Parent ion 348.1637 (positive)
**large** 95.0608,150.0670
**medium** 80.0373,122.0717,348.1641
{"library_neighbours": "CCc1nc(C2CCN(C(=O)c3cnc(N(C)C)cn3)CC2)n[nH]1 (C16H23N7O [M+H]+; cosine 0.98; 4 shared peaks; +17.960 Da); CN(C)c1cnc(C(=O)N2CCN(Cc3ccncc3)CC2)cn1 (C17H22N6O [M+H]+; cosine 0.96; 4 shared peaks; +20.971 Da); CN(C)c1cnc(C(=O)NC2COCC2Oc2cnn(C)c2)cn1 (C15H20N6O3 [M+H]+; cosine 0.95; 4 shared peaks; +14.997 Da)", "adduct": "[M+H]+", "neutral_mass": "347.1558", "formula": "C17H19F2N5O", "fragments": "150.0670 C7H8N3O+, 95.0608 C5H7N2+, 80.0373 C4H4N2+", "smiles": "CN(C)c1cnc(C(=O)N2CCN(c3cccc(F)c3F)CC2)cn1", "instrument": "Bruker timsTOF Pro 2", "collision_energy": "stepped 20/40/60 eV", "ccs": "182.4"}
